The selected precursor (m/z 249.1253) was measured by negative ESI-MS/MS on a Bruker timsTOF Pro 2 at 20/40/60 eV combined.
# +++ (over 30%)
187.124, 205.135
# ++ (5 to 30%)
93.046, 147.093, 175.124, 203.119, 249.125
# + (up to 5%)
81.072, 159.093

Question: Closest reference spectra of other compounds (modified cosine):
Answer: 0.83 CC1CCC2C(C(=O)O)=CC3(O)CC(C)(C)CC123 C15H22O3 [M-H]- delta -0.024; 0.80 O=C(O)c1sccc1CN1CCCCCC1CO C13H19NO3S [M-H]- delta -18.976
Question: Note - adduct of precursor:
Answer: [M-H]-
Question: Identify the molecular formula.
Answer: C13H18N2O3
Question: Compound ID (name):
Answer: 6-({[1-(2-hydroxyethyl)cyclobutyl]methyl}amino)pyridine-2-carboxylic acid
Question: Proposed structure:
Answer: O=C(O)c1cccc(NCC2(CCO)CCC2)n1
